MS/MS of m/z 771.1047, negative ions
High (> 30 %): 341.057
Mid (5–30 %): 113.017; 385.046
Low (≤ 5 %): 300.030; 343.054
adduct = [2M-H]-
formula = C16H13F3N2O4S
groups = carboxylic acid; amide; benzene ring; thiazole; trifluoromethyl
name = 2-[({2-[2-(trifluoromethoxy)phenyl]cyclopropyl}formamido)methyl]-1,3-thiazole-4-carboxylic acid
smiles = O=C(O)c1csc(CNC(=O)C2CC2c2ccccc2OC(F)(F)F)n1
instrument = Bruker timsTOF Pro 2
collision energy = 40 eV
ccs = 261.1
